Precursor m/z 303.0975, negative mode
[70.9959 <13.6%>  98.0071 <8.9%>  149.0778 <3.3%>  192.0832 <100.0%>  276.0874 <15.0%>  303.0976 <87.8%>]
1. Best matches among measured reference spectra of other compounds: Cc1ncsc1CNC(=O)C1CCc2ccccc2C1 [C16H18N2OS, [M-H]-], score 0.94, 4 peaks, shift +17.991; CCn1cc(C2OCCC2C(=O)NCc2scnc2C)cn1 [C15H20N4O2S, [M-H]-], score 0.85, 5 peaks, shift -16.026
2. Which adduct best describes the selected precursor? [M-H]-
3. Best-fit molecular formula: C16H17FN2OS
4. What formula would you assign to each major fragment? 276.0874 C15H15FNOS-; 192.0832 C11H11FNO-; 149.0778 C10H10F-; 98.0071 C4H4NS-
5. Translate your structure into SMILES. Cc1ncsc1CNC(=O)C1CC(c2ccc(F)cc2)C1
6. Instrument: Bruker timsTOF Pro 2
7. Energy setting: stepped 20/40/60 eV
8. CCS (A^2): 177.3
